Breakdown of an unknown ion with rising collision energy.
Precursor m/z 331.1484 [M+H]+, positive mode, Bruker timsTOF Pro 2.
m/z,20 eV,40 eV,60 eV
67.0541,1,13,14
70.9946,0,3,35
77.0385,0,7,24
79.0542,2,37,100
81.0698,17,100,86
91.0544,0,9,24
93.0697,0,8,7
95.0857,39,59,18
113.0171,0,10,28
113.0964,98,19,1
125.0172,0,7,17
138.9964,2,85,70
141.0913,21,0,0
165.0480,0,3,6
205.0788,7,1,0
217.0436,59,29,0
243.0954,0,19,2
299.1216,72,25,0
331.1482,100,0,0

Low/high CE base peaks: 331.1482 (C18H23N2O2S+) / 79.0542 (C6H7+).
- MS2 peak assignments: 299.1216 C17H19N2OS+, 243.0954 C14H15N2S+, 217.0436 C11H9N2OS+, 141.0913 C8H13O2+, 138.9964 C5H3N2OS+, 125.0172 C5H5N2S+, 113.0964 C7H13O+, 113.0171 C4H5N2S+
- What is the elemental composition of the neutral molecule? C18H22N2O2S
- Structure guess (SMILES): C=CC(C)(CCOC)C(=O)Nc1nc(Cc2ccccc2)cs1
